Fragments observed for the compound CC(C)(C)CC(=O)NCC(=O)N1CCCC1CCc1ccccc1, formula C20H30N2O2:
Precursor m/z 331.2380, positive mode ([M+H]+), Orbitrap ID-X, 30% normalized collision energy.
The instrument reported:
strong (>30%): 176.1434 [C12H18N+] 233.1649 [C14H21N2O+]
medium (5-30%): 99.0804 [C6H11O+] 154.1225 156.1018 [C8H14NO2+] 192.1018 [C11H14NO2+]
weak (<5%): 57.0699 [C4H9+] 95.0127 128.1070 [C7H14NO+] 161.0710 [C9H9N2O+] 178.0861 [C10H12NO2+] 203.0816 216.1384 [C14H18NO+]
